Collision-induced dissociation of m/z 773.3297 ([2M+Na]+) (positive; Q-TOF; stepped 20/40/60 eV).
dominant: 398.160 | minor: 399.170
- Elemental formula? C21H21N5O2
- Give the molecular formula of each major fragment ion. 398.160 C21H21N5NaO2+
